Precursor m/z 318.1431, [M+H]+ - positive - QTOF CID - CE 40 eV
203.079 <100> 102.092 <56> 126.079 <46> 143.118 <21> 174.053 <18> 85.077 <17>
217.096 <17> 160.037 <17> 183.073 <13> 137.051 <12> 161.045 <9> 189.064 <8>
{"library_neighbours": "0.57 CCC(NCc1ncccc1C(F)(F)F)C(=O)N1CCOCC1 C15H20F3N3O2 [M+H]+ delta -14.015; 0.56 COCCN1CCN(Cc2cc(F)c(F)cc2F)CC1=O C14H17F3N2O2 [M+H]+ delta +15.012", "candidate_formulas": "C14H18F3N3O2 (+2.2 ppm), C17H17F2N3O (+5.8 ppm), C16H25ClFNS (-6.9 ppm); 40 CHNOPSFCl formulas within 10 ppm", "formula": "C14H18F3N3O2", "fragments": "203.079 C9H10F3N2+, 174.053 C8H7F3N+, 143.118 C7H15N2O+, 126.079 C6H10N2O+, 102.092 C5H12NO+", "smiles": "COCCN1CCN(Cc2ncccc2C(F)(F)F)CC1=O"}
